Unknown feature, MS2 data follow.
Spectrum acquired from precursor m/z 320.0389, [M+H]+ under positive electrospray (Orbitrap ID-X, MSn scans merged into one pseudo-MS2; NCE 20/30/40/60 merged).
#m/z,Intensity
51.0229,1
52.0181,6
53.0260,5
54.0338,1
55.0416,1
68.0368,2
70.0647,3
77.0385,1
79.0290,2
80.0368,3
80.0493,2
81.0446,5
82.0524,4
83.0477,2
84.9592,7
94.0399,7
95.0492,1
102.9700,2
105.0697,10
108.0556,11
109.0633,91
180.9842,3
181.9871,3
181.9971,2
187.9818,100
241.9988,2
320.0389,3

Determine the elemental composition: C14H14BrN3O
Putative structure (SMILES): Cc1ccccc1CC(=O)N1CCn2ncc(Br)c21
